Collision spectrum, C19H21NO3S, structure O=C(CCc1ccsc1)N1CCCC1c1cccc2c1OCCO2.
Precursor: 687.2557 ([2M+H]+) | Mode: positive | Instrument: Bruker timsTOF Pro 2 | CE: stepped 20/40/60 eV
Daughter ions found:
DOMINANT (>30%) | 344.132 [C19H22NO3S+]
INTERMEDIATE (5-30%) | 70.065 [C4H8N+],189.092 [C12H13O2+],206.118 [C12H16NO2+],208.080 [C11H14NOS+]
MINOR (<5%) | 139.022 [C7H7OS+]
